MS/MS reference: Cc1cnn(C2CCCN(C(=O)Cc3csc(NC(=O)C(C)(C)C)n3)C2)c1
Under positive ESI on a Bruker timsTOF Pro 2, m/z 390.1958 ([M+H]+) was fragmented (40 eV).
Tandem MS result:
**Strong (above 30% of base peak)** 84.0815 [C5H10N+], 225.0698
**Medium (5-30%)** 141.0122 [C5H5N2OS+], 166.1343 [C9H16N3+], 197.0748 [C9H13N2OS+]
**Weak (below 5%)** 207.0592 [C10H11N2OS+]
